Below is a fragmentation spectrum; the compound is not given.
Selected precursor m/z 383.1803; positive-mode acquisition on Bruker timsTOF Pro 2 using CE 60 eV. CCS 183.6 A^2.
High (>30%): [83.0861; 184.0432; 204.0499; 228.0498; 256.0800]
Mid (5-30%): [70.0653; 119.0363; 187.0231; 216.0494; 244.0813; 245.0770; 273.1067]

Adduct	[M+H]+
Neutral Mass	382.1729
Precursor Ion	C17H22F3N6O+
Fragments	273.1067 C10H12F3N6+; 256.0800 C10H9F3N5+; 244.0813 C9H9F3N5+; 228.0498 C8H5F3N5+; 204.0499 C6H5F3N5+; 184.0432 C6H4F2N5+; 83.0861 C6H11+; 70.0653 C4H8N+
Diagnostic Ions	70.0653 = pyrrolinium (proline/pyrrolidine immonium)
Formula	C17H21F3N6O
Rdbe	9
Groups	amide; aniline nitrogen; pyrrolidine; imidazole; pyrimidine; trifluoromethyl
Name	N-(1-cyclohexanecarbonylpyrrolidin-3-yl)-2-(trifluoromethyl)-9H-purin-6-amine
Smiles	c1nc2c(NC3CCN(C(=O)C4CCCCC4)C3)nc(C(F)(F)F)nc2[nH]1
